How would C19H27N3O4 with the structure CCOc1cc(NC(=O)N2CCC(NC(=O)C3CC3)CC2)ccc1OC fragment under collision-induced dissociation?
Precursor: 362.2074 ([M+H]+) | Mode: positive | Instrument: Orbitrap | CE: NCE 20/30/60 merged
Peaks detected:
55.0544 [5] [C4H7+] 56.0496 [8] [C3H6N+] 67.0544 [3] [C5H7+] 69.0336 [18] [C4H5O+] 84.0809 [29] [C5H10N+] 86.0601 [2] [C4H8NO+] 127.0867 [100] [C6H11N2O+] 169.1338 [10] [C9H17N2O+]
194.0812 [6] [C10H12NO3+] 195.1130 [37] [C10H15N2O2+] 275.1198 [2] 362.2078 [3] [C19H28N3O4+]
